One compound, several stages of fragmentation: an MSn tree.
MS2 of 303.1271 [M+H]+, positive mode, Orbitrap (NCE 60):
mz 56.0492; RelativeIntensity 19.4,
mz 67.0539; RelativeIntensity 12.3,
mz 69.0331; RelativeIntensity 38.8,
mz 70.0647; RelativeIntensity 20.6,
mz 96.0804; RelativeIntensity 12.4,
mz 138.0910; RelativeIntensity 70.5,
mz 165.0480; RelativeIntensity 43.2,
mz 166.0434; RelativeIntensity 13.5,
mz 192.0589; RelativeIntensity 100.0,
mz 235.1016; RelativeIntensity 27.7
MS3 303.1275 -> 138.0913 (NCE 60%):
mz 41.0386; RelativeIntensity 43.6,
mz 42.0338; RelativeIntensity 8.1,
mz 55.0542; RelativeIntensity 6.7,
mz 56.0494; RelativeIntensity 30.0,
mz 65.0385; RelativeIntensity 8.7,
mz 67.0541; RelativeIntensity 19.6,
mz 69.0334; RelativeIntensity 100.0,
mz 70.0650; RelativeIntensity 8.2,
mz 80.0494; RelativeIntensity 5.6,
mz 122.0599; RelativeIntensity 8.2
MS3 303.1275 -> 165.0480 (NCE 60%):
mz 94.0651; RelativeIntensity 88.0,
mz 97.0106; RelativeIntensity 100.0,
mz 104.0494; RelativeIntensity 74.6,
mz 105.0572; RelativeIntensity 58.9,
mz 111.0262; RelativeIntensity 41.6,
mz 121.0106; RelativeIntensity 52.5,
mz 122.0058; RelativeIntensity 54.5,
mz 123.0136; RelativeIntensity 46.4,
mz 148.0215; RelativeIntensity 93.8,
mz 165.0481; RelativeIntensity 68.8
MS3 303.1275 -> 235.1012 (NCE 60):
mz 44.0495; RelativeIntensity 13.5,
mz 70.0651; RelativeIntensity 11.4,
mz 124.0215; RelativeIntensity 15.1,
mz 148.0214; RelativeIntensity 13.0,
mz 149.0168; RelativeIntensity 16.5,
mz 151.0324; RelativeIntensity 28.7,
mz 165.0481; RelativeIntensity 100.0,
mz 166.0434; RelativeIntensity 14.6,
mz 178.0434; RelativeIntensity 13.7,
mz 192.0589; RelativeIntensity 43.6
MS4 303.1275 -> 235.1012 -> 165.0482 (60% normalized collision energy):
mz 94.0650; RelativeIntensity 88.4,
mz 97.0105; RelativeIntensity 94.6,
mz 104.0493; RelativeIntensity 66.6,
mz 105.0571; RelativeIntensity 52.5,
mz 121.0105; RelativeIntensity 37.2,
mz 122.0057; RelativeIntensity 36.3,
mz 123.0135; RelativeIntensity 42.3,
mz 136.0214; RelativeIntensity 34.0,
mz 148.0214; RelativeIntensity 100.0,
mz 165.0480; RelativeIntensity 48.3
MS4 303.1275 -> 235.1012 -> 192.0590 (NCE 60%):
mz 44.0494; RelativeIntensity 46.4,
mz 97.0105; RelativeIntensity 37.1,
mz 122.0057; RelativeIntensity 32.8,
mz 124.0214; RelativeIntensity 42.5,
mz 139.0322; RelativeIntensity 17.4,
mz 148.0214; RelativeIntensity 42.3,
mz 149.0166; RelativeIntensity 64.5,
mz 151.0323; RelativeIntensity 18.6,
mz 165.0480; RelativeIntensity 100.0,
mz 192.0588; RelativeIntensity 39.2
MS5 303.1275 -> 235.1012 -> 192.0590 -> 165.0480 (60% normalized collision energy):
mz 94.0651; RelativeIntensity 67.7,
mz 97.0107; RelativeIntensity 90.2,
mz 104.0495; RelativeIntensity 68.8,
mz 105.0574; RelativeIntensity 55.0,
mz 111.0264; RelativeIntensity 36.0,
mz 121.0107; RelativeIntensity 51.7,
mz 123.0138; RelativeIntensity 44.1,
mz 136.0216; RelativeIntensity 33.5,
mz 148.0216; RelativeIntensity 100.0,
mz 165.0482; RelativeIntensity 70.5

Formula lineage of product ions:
C15H19N4OS+ -(C7H7N3S)-> C8H12NO+
C15H19N4OS+ -(C4H4O)-> C11H15N4S+ -(C2H5N)-> C9H10N3S+ -(CHN)-> C8H9N2S+
Write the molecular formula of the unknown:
C15H18N4OS
Putative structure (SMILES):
Cc1csc2c(N3CCN(C(=O)C4CC4)CC3)ncnc12
